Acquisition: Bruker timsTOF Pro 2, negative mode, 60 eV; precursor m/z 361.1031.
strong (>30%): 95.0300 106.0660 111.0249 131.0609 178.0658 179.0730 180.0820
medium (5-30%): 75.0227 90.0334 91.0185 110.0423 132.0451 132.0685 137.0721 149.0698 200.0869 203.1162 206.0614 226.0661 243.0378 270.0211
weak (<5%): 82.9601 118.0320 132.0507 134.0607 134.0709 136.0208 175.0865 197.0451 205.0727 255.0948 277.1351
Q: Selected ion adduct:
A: [M-H]-
Q: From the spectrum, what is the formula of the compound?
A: C18H19FN2O3S
Q: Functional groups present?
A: amide; aniline nitrogen; sulfonamide; benzene ring; pyrrolidine; aryl fluoride
Q: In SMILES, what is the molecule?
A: Cc1cccc(NS(=O)(=O)c2ccccc2F)c1C(=O)N1CCCC1
